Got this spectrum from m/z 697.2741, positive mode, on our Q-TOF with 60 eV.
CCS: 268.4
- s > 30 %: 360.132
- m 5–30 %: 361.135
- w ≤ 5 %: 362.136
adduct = [2M+Na]+
formula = C19H19N3O3
